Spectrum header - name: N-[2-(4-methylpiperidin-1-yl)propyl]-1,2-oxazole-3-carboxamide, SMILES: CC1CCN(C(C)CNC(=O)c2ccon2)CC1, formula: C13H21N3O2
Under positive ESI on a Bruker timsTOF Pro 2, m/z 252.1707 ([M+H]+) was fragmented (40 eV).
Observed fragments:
LARGE (> 30 %) at m/z 96.0088 [C4H2NO2+] 153.0667 [C7H9N2O2+].
MEDIUM (5–30 %) at m/z 84.0448 [C4H6NO+] 100.1131 [C6H14N+] 135.0564 [C7H7N2O+] 140.1438 [C9H18N+].
SMALL (≤ 5 %) at m/z 80.0498 [C5H6N+] 126.1282 [C8H16N+].
